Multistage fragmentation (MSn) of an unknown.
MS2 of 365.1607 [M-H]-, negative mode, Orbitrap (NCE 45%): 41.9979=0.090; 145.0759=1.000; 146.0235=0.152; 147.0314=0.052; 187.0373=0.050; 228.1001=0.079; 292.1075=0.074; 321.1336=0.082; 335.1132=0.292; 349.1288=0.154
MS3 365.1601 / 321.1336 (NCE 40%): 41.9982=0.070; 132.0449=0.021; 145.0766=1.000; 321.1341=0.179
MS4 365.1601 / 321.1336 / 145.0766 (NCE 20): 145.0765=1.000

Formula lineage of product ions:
C20H21N4O3-, minus C2H4O gives C18H17N4O2-
Question: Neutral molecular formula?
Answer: C20H22N4O3
Question: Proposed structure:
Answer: COc1ccc(Cc2n[nH]c(Nc3cc(C)cc(C)c3)nc2=O)cc1OC
